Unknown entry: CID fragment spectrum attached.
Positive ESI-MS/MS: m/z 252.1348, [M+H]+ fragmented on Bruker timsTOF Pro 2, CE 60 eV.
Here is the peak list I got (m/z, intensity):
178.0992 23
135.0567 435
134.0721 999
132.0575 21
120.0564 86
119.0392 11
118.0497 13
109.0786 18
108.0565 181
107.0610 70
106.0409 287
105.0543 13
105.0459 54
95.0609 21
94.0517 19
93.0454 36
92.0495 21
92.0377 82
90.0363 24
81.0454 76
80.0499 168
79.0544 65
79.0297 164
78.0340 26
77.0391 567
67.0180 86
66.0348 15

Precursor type [M+H]+; M(neutral) = 252.1348 - 1.0073 = 251.1275 Da.
Of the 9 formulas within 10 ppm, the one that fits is C12H17N3O3 (+2.1 ppm, RDBE 6).
Explained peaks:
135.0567 C7H7N2O+, loss of C5H11NO2
134.0721 C7H8N3+, loss of C5H10O3
120.0564 C6H6N3+, loss of C6H12O3
108.0565 C5H6N3+, loss of C7H12O3
106.0409 C5H4N3+, loss of C7H14O3
79.0297 C4H3N2+, loss of C8H15NO3
67.0180 C4H3O+, loss of C8H15N3O2
Identity: rac-(5R,7S)-5,7-dimethyl-N-(oxetan-3-yl)-1H,4H,5H,7H-pyrano[3,4-c]pyrazole-3-carboxamide, C12H17N3O3, structure C1OCC1NC(=O)c1n[nH]c2c1CC(C)OC2C.
